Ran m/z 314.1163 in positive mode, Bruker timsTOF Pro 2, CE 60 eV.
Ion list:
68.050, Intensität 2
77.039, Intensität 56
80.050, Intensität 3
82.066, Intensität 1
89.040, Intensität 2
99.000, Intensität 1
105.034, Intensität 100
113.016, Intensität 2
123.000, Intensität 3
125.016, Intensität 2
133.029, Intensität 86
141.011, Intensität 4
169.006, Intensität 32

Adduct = [M+H]+
Formula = C15H20ClNO4
Smiles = COCC1CC(OC)CN1Cc1cccc(C(=O)O)c1Cl
